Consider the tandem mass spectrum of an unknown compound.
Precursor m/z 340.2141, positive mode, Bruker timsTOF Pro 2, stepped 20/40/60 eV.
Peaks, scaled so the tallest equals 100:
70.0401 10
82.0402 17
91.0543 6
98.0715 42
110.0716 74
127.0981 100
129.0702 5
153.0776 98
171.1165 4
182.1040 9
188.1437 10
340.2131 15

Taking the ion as [M+H]+, the neutral mass is 340.2141 - 1.0073 = 339.2068 Da.
We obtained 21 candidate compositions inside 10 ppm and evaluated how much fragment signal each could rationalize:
C16H26FN5O2 -0.7 ppm, 100%
C11H27ClFN9 +1.8 ppm, 73%
C19H25N5O +2.7 ppm, 100%
C16H29N5OS -7.2 ppm, 100%
Fragment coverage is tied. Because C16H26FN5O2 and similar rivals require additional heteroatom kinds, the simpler C19H25N5O is chosen (+2.7 ppm; RDBE 10).
Can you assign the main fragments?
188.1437 C13H18N+, loss of C6H8N4O
153.0776 C6H9N4O+, loss of C13H17N
127.0981 C5H11N4+, loss of C14H15NO
110.0716 C5H8N3+, loss of C14H18N2O
98.0715 C4H8N3+, loss of C15H18N2O
82.0402 C3H4N3+, loss of C16H22N2O
70.0401 C2H4N3+, loss of C17H22N2O
Suggested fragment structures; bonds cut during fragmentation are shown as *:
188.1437 *N1CC2CCCCC21c1ccccc1
153.0776 *C(=O)NCc1nncn1CC
127.0981 *NCc1nncn1CC
110.0716 *Cc1nncn1CC
This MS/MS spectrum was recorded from CCn1cnnc1CNC(=O)N1CC2CCCCC21c1ccccc1, which has the formula C19H25N5O.
